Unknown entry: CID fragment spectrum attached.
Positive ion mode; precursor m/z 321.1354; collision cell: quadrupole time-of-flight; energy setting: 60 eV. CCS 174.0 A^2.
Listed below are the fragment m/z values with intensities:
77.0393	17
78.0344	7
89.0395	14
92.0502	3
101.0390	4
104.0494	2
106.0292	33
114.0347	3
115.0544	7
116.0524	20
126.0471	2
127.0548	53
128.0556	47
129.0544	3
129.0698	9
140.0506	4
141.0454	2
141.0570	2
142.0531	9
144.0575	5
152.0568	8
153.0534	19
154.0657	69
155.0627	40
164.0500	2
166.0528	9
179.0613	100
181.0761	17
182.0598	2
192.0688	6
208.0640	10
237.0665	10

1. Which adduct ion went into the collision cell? [M+H]+
2. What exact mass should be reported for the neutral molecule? 320.1273
3. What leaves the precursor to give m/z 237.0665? C4H8N2
4. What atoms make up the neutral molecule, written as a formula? C18H16N4O2
5. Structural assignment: N#CCCCNC(=O)c1cc(-c2ccco2)nn1-c1ccccc1
6. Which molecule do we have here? N-(3-cyanopropyl)-3-(furan-2-yl)-1-phenyl-1H-pyrazole-5-carboxamide
